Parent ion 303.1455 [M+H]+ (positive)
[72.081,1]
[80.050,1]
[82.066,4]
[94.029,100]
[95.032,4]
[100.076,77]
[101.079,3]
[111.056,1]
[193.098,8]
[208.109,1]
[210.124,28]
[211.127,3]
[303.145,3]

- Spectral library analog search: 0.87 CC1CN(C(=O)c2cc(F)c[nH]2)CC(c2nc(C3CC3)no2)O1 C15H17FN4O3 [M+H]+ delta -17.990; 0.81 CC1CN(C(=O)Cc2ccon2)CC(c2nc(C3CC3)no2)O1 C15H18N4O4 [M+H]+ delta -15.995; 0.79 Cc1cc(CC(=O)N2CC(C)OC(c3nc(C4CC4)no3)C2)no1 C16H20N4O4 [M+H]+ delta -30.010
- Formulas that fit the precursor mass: C15H18N4O3 (+1.1 ppm), C14H23ClN2O3 (-5.0 ppm), C7H23ClN8OS (-7.2 ppm); 33 CHNOPSFCl formulas within 10 ppm
- Molecular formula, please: C15H18N4O3
- Main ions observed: 210.124 C10H16N3O2+, 100.076 C5H10NO+, 94.029 C5H4NO+
- Output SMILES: CC1OCCN(C(=O)c2ccc[nH]2)C1c1nc(C2CC2)no1
- Which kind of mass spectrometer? Bruker timsTOF Pro 2
- Energy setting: stepped 20/40/60 eV
- Collision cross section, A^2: 168.8
